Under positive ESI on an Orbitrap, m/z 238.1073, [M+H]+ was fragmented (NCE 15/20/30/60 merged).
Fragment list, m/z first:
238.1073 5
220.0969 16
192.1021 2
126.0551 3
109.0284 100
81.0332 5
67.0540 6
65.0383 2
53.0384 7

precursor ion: C12H16NO4+
fragments: 220.0969 C12H14NO3+; 109.0284 C6H5O2+; 53.0384 C4H5+
formula: C12H15NO4
groups: carboxylic acid; amide; furan
smiles: O=C(NC1CCC(C(=O)O)C1)c1occc1C
